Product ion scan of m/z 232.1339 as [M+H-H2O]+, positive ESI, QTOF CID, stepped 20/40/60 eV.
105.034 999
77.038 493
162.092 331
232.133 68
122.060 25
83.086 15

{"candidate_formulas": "C14H19NO3 (+2.8 ppm), C8H20N5O2P (+6.9 ppm), C12H16FN5 (-7.2 ppm); 8 CHNOPSFCl formulas within 10 ppm", "formula": "C14H19NO3", "smiles": "CC(C)(NC(=O)c1ccccc1)C(C)(C)C(=O)O"}
